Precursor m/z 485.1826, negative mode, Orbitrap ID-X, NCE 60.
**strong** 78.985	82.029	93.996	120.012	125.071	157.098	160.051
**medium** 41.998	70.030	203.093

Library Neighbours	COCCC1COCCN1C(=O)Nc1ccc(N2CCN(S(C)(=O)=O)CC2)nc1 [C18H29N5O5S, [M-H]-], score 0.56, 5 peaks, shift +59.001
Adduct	[M+HCOO]-
Candidate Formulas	C23H28ClF3N2O (+0.4 ppm), C18H28N6O5S (+0.5 ppm), C21H32F4OS2 (+3.0 ppm), C15H26F6N4O4 (-3.2 ppm), C13H29ClF4N8S (-3.8 ppm); 87 CHNOPSFCl formulas within 5 ppm
Formula	C18H28N6O5S
Fragments	157.098 C7H13N2O2-, 120.012 C3H6NO2S-, 93.996 CH4NO2S-, 82.029 C4H4NO-, 78.985 CH3O2S-, 70.030 C3H4NO-, 41.998 CNO-
Diagnostic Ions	41.998 = cyanate
Smiles	COCCN1CCN(C(=O)Nc2ccc(N3CCN(S(C)(=O)=O)CC3)nc2)CC1=O
